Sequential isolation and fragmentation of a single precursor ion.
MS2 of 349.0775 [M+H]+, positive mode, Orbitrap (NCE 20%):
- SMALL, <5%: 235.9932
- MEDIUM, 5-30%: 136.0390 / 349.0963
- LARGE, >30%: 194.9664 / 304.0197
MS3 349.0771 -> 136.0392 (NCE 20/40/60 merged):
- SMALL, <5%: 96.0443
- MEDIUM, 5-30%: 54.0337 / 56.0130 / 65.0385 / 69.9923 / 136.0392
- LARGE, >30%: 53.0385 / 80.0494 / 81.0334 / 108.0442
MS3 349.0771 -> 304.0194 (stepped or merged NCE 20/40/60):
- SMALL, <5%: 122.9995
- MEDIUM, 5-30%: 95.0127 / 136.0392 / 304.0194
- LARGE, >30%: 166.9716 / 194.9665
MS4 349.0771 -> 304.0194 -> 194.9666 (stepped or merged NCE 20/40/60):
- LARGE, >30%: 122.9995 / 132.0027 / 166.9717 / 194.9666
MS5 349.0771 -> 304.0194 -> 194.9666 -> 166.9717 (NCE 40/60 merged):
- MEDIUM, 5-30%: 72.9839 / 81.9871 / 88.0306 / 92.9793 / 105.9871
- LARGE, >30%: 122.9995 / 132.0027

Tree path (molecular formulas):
C17H18ClN2O2S+ -(C10H12ClNS)-> C7H6NO2+
C17H18ClN2O2S+ -(C2H7N)-> C15H11ClNO2S+ -(C6H7NO)-> C9H4ClOS+ -(CO)-> C8H4ClS+
Formula: C17H17ClN2O2S
Smiles: CN(C)C(CNC(=O)c1sc2ccccc2c1Cl)c1ccco1
